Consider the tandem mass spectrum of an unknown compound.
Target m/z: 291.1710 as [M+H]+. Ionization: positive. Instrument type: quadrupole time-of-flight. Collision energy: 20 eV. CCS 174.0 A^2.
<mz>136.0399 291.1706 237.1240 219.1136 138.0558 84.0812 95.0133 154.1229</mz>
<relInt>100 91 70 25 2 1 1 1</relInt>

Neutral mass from [M+H]+: 291.1710 - 1.0073 = 290.1637 Da.
Exam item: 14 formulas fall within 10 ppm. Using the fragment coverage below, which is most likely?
C9H22N8OS 0.0 ppm, 99%
C16H22N2O3 +2.3 ppm, 100%
C11H23ClN6O +5.3 ppm, 100%
C10H23N6O2P +5.9 ppm, 50%
Fragment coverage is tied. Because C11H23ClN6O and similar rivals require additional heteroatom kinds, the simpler C16H22N2O3 is chosen (+2.3 ppm; RDBE 7).
Assigned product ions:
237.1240 C12H17N2O3+, loss of C4H6
219.1136 C12H15N2O2+, loss of C4H8O
136.0399 C7H6NO2+, loss of C9H17NO
Substructure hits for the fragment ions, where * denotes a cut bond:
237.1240 *OC1CCN(C(=O)c2ccc(OC)nc2)CC1
219.1136 *C1CCN(C(=O)c2ccc(OC)nc2)CC1
136.0399 *C(=O)c1ccc(OC)nc1
Spectrum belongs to 5-[4-(cyclopropylmethoxy)piperidine-1-carbonyl]-2-methoxypyridine (C16H22N2O3); structure given as COc1ccc(C(=O)N2CCC(OCC3CC3)CC2)cn1.
